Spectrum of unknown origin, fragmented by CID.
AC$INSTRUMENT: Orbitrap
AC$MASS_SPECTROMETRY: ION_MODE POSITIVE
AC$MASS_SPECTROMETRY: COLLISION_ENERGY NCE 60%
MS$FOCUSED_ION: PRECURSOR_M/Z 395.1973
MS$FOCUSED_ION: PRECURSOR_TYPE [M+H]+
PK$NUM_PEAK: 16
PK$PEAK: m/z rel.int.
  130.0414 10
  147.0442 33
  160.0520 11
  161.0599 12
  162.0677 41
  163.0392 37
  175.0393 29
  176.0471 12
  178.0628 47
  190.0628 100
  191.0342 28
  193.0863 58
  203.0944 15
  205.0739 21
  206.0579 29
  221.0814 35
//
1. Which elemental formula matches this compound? C23H26N2O4
2. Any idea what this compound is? TG4-155
3. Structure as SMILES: O=C(C=Cc1cc(OC)c(OC)c(OC)c1)NCCn1c(C)cc2ccccc21
